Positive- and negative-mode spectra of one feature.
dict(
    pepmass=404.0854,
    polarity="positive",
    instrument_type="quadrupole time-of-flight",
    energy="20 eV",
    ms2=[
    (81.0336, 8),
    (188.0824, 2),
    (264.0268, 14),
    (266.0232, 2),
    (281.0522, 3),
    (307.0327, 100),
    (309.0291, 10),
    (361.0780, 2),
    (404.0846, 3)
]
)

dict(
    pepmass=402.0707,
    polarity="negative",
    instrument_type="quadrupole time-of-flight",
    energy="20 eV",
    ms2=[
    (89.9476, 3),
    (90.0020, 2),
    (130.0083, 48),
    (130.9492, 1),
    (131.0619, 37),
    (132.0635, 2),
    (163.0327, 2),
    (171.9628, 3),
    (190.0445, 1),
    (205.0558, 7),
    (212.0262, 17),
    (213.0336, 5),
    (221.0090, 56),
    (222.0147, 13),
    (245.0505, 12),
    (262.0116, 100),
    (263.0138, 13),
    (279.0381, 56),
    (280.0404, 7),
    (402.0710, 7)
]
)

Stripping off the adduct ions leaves 403.0781 from 404.0854 as [M+H]+; 403.0780 from 402.0707 as [M-H]-.
{"formula": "C17H17N5O3S2", "fragments": "from the [M-H]- precursor, 279.0381 C11H11N4OS2-; 262.0116 C11H8N3OS2-; 213.0336 C8H9N2O3S-", "smiles": "Cc1ccc(Nc2nnc(SCC(=O)NC(=O)NCc3ccco3)s2)cc1", "name": "1-[(furan-2-yl)methyl]-3-[2-({5-[(4-methylphenyl)amino]-1,3,4-thiadiazol-2-yl}sulfanyl)acetyl]urea"}
